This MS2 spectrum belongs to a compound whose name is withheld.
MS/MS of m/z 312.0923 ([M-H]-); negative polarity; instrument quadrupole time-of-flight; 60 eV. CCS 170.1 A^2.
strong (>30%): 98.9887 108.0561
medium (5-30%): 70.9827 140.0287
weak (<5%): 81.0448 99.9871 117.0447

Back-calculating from [M-H]-, 312.0923 + 1.0073 yields a neutral mass of 313.0996 Da.
44 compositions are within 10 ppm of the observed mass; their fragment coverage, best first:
C15H15N5OS -0.5 ppm, 100%
C12H16FN5O2S -4.1 ppm, 100%
C13H20N3O2PS -5.8 ppm, 100%
C14H20ClN3OS -6.3 ppm, 100%
Result: C15H15N5OS (-0.5 ppm, RDBE 11). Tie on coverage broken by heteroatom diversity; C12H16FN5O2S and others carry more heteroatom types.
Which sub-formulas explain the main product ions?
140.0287 C5H6N3S-, loss of C10H8N2O
108.0561 C5H6N3-, loss of C10H8N2OS
Structural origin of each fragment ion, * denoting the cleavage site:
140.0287 *Sc1nncn1C1CC1
108.0561 *c1nncn1C1CC1
Best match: N#Cc1ccccc1NC(=O)CCSc1nncn1C1CC1 [C15H15N5OS]
